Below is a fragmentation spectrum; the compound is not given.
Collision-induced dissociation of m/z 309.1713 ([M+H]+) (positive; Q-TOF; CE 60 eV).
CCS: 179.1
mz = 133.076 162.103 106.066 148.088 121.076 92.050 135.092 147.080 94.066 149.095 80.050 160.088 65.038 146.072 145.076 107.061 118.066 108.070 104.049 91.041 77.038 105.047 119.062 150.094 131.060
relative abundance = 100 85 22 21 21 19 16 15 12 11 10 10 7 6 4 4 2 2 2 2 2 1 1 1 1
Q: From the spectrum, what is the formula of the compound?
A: C18H20N4O
Q: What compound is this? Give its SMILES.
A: C1c2nc(C)ncc2CCN1CC(=O)N1CCc2ccccc21
